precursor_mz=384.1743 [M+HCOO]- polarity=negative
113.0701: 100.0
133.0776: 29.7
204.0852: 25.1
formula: C17H23F2N3O2
groups: amide, urea, benzene ring, aryl fluoride
smiles: CC(NC(=O)NCC1(c2ccc(F)cc2)CCC1)C(=O)NCCF
instrument: Bruker timsTOF Pro 2
collision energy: 60 eV
ccs: 189.2
